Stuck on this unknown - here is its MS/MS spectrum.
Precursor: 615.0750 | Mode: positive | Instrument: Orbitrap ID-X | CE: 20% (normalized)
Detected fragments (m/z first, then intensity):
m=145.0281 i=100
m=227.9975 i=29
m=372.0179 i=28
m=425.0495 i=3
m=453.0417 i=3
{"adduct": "[M+H]+", "formula": "C29H24Cl2N2O7S", "name": "Lifitegrast", "smiles": "Clc1cc2c(c(Cl)c1C(=O)NC(Cc1cccc(S(C)(=O)=O)c1)C(=O)O)CCN(C(=O)c1ccc3ccoc3c1)C2"}
